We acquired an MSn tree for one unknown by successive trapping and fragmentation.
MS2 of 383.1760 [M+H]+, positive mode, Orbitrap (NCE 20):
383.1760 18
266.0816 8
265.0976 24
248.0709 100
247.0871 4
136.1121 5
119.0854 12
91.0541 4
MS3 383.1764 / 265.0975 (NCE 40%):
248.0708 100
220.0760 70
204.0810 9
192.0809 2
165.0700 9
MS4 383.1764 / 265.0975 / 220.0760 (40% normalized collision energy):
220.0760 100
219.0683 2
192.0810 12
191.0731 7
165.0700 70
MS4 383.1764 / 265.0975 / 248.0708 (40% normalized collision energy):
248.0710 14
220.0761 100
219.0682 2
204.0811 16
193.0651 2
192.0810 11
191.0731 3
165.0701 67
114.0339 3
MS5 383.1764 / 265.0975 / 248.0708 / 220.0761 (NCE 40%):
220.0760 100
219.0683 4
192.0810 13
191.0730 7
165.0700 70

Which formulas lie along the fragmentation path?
C25H23N2O2+, minus C9H10 gives C16H13N2O2+, minus CH3NO gives C15H10NO+
C25H23N2O2+, minus C9H10 gives C16H13N2O2+, minus H3N gives C16H10NO2+, minus CO gives C15H10NO+
formula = C25H22N2O2
smiles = C(CC)(NC(=O)c1c(O)c(-c2ccccc2)nc2ccccc12)c1ccccc1
name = 3-hydroxy-2-phenyl-N-(1-phenylpropyl)quinoline-4-carboxamide
